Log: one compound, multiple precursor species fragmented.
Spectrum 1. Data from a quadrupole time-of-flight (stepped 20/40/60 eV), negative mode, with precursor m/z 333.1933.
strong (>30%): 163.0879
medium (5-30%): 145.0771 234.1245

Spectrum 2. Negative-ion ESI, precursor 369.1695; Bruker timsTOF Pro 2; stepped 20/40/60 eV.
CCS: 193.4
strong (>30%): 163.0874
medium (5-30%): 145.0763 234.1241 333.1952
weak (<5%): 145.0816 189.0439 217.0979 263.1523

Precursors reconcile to 334.2006 from 333.1933 as [M-H]-, 334.2001 from 369.1695 as [M+Cl]-.
1. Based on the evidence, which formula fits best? C17H26N4O3
2. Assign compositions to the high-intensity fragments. from the [M-H]- precursor, 234.1245 C12H16N3O2-; 163.0879 C9H11N2O-; 145.0771 C9H9N2-
3. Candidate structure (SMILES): C(N)(=O)CCN(CC(=O)NC(=O)NC(C)(C)C)c1cccc(C)c1
